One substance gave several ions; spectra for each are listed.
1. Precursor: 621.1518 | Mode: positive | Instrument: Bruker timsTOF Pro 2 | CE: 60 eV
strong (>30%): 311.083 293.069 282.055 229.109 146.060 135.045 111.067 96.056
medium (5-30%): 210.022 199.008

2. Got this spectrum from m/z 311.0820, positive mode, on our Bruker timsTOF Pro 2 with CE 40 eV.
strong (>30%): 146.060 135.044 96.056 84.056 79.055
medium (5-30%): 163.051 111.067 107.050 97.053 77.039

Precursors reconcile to 310.0723 from 621.1518 as [2M+H]+, 310.0747 from 311.0820 as [M+H]+.
Q: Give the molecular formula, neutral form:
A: C12H14N4O4S
Q: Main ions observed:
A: from the [M+H]+ precursor, 135.044 C8H7O2+; 111.067 C4H7N4+; 96.056 C4H6N3+; 84.056 C3H6N3+; 79.055 C6H7+
Q: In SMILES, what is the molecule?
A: O=S(=O)(NCc1nncn1C)c1ccc(C(=O)O)c(C)c1
